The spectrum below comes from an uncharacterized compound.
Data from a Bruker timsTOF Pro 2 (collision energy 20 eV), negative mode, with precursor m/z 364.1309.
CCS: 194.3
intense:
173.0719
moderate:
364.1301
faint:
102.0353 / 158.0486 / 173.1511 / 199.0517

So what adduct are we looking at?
[M-H]-
Formula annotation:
C20H19N3O4
Resolved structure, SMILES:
Cn1nc(CC(=O)Nc2ccc3c(c2)OCCCO3)c2ccccc2c1=O
